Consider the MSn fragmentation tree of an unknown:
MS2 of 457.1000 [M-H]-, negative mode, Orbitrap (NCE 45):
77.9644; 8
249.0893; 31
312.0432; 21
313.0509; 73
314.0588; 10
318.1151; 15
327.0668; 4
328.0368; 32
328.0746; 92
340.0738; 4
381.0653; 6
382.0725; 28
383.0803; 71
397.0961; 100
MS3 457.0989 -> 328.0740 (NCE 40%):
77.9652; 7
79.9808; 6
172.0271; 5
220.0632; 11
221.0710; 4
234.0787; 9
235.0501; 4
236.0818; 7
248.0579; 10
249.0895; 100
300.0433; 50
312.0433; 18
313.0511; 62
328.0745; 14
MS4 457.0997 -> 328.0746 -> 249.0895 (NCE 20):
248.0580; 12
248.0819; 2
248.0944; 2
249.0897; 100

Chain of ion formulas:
C21H21N4O4S2- -(C5H7NOS)-> C16H14N3O3S- -(CH3O2S)-> C15H11N3O-
1. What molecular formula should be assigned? C21H22N4O4S2
2. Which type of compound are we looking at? Quinolines and derivatives / Quinoline carboxamides
3. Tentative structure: COc1cccc2c(Nc3ccc(S(N)(=O)=O)cc3)cc(C(=O)N3CCSCC3)nc12
4. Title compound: 4-{[8-METHOXY-2-(THIOMORPHOLINE-4-CARBONYL)QUINOLIN-4-YL]AMINO}BENZENE-1-SULFONAMIDE
